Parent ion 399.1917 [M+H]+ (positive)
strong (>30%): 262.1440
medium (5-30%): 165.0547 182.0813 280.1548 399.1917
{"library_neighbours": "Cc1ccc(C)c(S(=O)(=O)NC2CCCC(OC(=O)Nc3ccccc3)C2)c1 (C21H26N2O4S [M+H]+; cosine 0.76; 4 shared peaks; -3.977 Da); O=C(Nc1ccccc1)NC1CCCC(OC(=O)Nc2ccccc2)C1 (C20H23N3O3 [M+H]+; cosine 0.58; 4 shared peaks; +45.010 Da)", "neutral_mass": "398.1842", "formula": "C22H26N2O5", "fragments": "280.1548 C15H22NO4+; 262.1440 C15H20NO3+; 182.0813 C9H12NO3+; 165.0547 C9H9O3+", "smiles": "COc1cccc(C(=O)NC2CCCC(OC(=O)Nc3ccccc3)C2)c1OC", "instrument": "Orbitrap ID-X", "collision_energy": "NCE 15%"}
